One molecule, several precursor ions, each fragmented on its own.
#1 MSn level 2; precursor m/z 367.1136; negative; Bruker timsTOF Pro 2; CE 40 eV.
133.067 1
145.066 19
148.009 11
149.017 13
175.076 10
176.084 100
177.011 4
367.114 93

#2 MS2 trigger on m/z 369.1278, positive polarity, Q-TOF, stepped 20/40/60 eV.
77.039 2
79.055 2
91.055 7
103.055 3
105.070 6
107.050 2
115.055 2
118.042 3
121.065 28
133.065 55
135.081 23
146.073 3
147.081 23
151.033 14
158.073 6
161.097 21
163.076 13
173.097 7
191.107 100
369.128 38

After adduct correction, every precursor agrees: 368.1209 from 367.1136 as [M-H]-, 368.1205 from 369.1278 as [M+H]+.
Formula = C20H20N2O3S
Fragments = from the [M-H]- precursor, 177.011 C8H5N2OS-; 176.084 C11H12O2-; 175.076 C11H11O2-; 149.017 C7H5N2S-; 145.066 C10H9O-
Smiles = COc1ccc(C2(C(=O)Nc3nc4ccccc4s3)CCOCC2)cc1
